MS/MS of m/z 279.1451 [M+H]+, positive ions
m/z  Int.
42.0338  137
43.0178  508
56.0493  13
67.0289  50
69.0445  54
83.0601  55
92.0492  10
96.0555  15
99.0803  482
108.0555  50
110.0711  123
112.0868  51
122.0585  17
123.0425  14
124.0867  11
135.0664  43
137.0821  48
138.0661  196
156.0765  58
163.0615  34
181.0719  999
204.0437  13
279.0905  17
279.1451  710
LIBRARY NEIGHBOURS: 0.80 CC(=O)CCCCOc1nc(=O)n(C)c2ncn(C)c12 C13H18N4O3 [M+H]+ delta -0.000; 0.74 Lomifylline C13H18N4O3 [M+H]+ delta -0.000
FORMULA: C13H18N4O3
RDBE: 7
CLASS: Organoheterocyclic compounds > Imidazopyrimidines > Purines and purine derivatives
GROUPS: ketone, imidazole, pyrimidine
SMILES: CC(=O)CCCCn1c(=O)c2c(ncn2C)n(C)c1=O
NAME: pentoxifylline
INSTRUMENT: Orbitrap ID-X
COLLISION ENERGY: stepped or merged NCE 20/30/60
